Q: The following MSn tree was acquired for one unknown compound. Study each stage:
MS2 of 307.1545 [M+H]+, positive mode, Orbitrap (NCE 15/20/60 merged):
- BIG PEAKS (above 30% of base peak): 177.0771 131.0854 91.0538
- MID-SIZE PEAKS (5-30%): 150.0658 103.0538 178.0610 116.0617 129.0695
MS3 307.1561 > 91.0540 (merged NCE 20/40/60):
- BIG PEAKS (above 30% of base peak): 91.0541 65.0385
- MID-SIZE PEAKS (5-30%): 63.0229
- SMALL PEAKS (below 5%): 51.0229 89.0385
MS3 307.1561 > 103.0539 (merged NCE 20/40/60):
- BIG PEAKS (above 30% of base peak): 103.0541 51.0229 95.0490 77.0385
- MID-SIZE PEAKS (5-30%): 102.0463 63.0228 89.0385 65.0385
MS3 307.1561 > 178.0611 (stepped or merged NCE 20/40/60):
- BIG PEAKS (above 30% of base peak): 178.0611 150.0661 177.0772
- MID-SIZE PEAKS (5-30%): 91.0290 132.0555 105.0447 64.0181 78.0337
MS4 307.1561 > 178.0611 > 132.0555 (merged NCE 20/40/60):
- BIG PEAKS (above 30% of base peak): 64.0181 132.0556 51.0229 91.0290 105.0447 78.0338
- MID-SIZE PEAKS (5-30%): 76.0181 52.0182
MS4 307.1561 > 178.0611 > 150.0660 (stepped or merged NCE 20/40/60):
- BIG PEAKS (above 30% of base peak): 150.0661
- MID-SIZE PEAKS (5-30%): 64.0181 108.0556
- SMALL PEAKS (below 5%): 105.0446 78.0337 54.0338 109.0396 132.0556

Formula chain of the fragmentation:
C18H19N4O+ -(C11H12N4O)-> C7H7+
C18H19N4O+ -(C10H12N4O)-> C8H7+
Formula	C18H18N4O
Smiles	Cn1cnc2c(C(=O)NC3(c4ccccc4)CCC3)ccnc21
